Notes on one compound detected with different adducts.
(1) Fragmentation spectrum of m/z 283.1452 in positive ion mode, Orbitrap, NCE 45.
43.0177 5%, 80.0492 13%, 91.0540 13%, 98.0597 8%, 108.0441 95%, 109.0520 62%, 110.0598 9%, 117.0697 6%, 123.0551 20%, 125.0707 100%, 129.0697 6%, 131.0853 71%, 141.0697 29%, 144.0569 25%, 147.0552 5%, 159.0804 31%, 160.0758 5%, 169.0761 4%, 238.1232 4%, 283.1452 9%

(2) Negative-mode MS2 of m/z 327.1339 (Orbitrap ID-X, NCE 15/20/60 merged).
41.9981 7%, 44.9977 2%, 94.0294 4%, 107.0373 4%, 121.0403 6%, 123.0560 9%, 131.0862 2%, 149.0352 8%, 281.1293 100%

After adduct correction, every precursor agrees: 282.1379 from 283.1452 as [M+H]+, 282.1357 from 327.1339 as [M+HCOO]-.
Question: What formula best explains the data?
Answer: C17H18N2O2
Question: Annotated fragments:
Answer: from the [M+HCOO]- precursor, 281.1293 C17H17N2O2-, 149.0352 C7H5N2O2-, 123.0560 C6H7N2O-, 121.0403 C6H5N2O-, 41.9981 CNO-
Question: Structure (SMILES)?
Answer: CC1(c2ccccc2)CC1C(=O)NCc1cncc(O)c1
